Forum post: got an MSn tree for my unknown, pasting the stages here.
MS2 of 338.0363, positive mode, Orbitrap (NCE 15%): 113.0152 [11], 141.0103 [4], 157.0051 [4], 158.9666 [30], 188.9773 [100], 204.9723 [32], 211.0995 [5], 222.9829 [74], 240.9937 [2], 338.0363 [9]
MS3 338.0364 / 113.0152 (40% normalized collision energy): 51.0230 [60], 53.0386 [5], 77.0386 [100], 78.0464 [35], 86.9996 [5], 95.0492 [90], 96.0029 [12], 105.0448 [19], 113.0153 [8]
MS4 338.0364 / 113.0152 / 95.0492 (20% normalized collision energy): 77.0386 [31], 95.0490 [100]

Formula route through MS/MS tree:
C14H13ClN3O3S+, minus C8H7N3O3S gives C6H6Cl+
1. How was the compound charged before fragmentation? [M+H]+
2. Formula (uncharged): C14H12ClN3O3S
3. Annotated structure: COc1ccc(Cl)cc1S(=O)(=O)n1nnc2cc(C)ccc21
